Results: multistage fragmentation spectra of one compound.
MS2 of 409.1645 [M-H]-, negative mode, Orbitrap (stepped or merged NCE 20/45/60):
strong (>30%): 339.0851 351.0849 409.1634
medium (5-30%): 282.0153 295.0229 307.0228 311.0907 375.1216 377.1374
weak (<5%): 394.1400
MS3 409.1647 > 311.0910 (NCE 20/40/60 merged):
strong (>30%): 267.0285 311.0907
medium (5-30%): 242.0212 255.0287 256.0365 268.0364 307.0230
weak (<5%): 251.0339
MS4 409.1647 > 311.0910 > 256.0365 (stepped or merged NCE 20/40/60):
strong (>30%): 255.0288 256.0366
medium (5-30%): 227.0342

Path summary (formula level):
C24H25O6- -(C6H10O)-> C18H15O5- -(C4H7)-> C14H8O5-
formula	C24H26O6
class	Organoheterocyclic compounds > Benzopyrans > 1-benzopyrans
np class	Shikimates and Phenylpropanoids > Xanthones > Plant xanthones
smiles	COc1c(O)cc2c(=O)c3c(O)cc(O)c(CC=C(C)C)c3oc2c1CC=C(C)C
name	Cratoxyarborenone E
